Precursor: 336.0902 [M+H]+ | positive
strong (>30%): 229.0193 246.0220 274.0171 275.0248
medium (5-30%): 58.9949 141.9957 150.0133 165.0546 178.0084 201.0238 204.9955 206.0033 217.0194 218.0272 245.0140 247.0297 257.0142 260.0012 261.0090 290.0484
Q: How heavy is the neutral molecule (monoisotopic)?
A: 335.0827
Q: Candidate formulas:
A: C16H17NO5S (+0.5 ppm), C9H23ClN3O4PS (-1.8 ppm), C11H18ClN5O3S (+3.1 ppm), C9H11F6N5O2 (+3.7 ppm); 39 CHNOPSFCl formulas within 5 ppm
Q: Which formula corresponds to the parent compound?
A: C16H17NO5S
Q: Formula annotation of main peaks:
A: 275.0248 C13H9NO4S+, 274.0171 C13H8NO4S+, 246.0220 C12H8NO3S+, 229.0193 C12H7NO2S+, 165.0546 C9H9O3+
Q: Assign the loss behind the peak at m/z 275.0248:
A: C3H9O
Q: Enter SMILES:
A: CCOC(=O)c1nc(C)sc1C(=O)c1ccc(OC)c(OC)c1
Q: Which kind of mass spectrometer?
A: Orbitrap ID-X
Q: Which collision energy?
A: NCE 60%
